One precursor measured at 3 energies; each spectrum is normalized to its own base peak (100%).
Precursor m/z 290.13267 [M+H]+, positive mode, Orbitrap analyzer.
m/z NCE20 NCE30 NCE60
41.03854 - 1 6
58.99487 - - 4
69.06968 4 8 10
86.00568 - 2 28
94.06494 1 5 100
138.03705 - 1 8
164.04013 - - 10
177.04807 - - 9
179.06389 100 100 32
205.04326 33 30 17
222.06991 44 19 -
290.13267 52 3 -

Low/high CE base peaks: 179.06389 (C9H11N2S+) / 94.06494 (C6H8N+).
Give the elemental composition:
C15H19N3OS
Please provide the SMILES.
Cc1cc(C(=O)NC2(C)CCC2)c(C)n1-c1nccs1
